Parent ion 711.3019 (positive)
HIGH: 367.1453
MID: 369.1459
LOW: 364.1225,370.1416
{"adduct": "[2M+Na]+", "formula": "C19H24N2O2S", "instrument": "Bruker timsTOF Pro 2", "collision_energy": "40 eV", "ccs": "256.4"}
